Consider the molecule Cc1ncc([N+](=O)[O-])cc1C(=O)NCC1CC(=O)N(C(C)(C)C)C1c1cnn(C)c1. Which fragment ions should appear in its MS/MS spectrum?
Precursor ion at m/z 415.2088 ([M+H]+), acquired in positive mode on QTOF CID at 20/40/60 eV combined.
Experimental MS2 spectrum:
83.061:52 95.061:40 96.045:42 106.066:47 118.058:43 121.077:147 133.077:251 135.092:68 137.035:42 149.072:45 161.072:280 165.030:83 166.098:130 178.098:999 222.161:52 234.161:335 359.147:51 415.209:38
